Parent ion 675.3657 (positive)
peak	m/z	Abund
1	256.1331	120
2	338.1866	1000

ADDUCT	[2M+H]+
NEUTRAL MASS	337.1790
FORMULA	C20H23N3O2
FRAGMENTS	338.1866 C20H24N3O2+; 256.1331 C16H18NO2+
GROUPS	amide; benzene ring; pyrrolidine; furan; pyrazole
SMILES	Cc1ccc2c(CC(=O)N3CCCC3c3cnn(C)c3)coc2c1C
INSTRUMENT	Bruker timsTOF Pro 2
COLLISION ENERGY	20 eV
CCS	250.2
